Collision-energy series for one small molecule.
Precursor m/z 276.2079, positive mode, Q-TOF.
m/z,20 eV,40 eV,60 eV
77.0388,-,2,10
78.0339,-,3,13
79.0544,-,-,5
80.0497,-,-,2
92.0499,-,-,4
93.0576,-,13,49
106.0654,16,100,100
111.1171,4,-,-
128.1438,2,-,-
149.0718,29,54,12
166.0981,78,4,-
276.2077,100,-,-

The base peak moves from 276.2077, C16H26N3O+, at the lowest energy to 106.0654, C7H8N+, at the highest.
Adduct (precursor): [M+H]+. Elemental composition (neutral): C16H25N3O. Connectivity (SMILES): O=C(NCCc1cccnc1)NC1CCCCCCC1.
